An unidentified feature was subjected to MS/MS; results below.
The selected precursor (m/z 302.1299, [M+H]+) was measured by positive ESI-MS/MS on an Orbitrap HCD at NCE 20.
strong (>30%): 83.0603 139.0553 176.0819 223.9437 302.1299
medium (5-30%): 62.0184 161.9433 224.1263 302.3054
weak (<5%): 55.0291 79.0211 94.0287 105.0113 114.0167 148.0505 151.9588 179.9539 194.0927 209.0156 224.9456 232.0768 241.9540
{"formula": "C16H16FN3O2", "smiles": "c1cc(OC)c(F)cc1Cn1cccc1-c1nc(CC)no1", "name": "3-ETHYL-5-{1-[(3-FLUORO-4-METHOXYPHENYL)METHYL]-1H-PYRROL-2-YL}-1,2,4-OXADIAZOLE"}
